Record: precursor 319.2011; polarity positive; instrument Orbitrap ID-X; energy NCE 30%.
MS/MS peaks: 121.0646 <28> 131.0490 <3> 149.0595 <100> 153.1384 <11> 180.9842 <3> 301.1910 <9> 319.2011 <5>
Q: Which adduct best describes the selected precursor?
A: [M+H]+
Q: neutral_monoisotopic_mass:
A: 318.1943
Q: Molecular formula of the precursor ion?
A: C18H27N2O3+
Q: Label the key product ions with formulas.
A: 301.1910 C18H25N2O2+, 153.1384 C9H17N2+, 149.0595 C9H9O2+, 121.0646 C8H9O+
Q: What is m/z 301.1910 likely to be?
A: C18H25N2O2+
Q: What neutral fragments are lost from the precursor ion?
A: H2O (water) to 301.1910
Q: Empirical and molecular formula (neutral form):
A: C18H26N2O3
Q: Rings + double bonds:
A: 7
Q: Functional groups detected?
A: amide, alcohol, tertiary amine, benzene ring, piperazine
Q: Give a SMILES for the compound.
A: CCOc1ccccc1C(=O)N1CCN(CC(O)C2CC2)CC1
Q: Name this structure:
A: (4-(2-cyclopropyl-2-hydroxyethyl)piperazin-1-yl)(2-ethoxyphenyl)methanone
